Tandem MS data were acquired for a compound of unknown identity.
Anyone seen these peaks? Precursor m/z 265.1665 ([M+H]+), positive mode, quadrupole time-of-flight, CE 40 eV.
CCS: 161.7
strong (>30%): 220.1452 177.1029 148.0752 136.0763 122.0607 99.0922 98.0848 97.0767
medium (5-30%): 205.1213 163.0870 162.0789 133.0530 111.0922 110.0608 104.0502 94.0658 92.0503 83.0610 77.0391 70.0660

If [M+H]+ is correct, the neutral compound is 265.1665 - 1.0073 = 264.1592 Da.
At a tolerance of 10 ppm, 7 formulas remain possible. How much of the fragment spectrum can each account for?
C10H21FN4O3 -2.1 ppm, 44%
C13H20N4O2 +2.3 ppm, 100%
C8H21ClN8 +5.5 ppm, 73%
A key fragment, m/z 220.1452, matches C12H18N3O+ derived from C13H20N4O2 and has no counterpart in C8H21ClN8.
C13H20N4O2 (+2.3 ppm, RDBE 6) gives the best fit to the product ions.
How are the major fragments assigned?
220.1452 C12H18N3O+, loss of formamide (or NH3 + CO) (CH3NO)
177.1029 C10H13N2O+, loss of C3H8N2O
148.0752 C9H10NO+, loss of C4H11N3O
136.0763 C8H10NO+, loss of C5H11N3O
122.0607 C7H8NO+, loss of C6H13N3O
99.0922 C5H11N2+, loss of C8H10N2O2
98.0848 C5H10N2+, loss of C8H11N2O2
97.0767 C5H9N2+, loss of C8H12N2O2
94.0658 C6H8N+, loss of C7H13N3O2
Bond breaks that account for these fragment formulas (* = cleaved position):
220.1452 *CN1CCN(Cc2ccnc(OC)c2)CC1
122.0607 *Cc1ccnc(OC)c1
94.0658 *Cc1ccnc(*)c1
The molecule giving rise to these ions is COc1cc(CN2CCN(CC(N)=O)CC2)ccn1 (C13H20N4O2).
